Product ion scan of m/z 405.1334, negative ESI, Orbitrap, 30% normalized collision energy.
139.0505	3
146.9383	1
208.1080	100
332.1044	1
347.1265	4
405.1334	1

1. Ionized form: [M-H]-
2. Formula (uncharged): C19H23ClN4O4
3. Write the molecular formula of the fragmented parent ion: C19H22ClN4O4-
4. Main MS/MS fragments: 347.1265 C17H20ClN4O2-
5. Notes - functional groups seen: amide; methoxy; benzene ring; morpholine; pyrimidine; aryl chloride
6. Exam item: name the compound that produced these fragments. N-(3-CHLORO-4-METHOXYPHENYL)-2-[4-ETHYL-2-(MORPHOLIN-4-YL)-6-OXO-1,6-DIHYDROPYRIMIDIN-1-YL]ACETAMIDE
7. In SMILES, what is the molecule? c1(NC(=O)Cn2c(N3CCOCC3)nc(CC)cc2=O)ccc(OC)c(Cl)c1
